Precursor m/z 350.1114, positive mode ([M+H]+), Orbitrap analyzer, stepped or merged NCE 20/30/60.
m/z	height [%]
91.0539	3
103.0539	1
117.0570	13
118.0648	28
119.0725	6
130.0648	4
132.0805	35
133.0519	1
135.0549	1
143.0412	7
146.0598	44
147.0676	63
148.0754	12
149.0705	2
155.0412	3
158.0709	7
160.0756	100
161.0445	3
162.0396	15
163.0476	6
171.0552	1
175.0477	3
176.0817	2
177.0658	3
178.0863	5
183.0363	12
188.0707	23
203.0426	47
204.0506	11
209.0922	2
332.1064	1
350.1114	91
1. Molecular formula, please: C17H14F3N3O2
2. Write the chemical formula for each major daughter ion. 203.0426 C8H6F3N2O+, 160.0756 C10H10NO+, 147.0676 C9H9NO+, 146.0598 C9H8NO+, 132.0805 C9H10N+
3. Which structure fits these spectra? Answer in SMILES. Cn1ccc2c(OCC(=O)Nc3ccc(C(F)(F)F)nc3)cccc21
4. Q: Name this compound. EiM08-38345
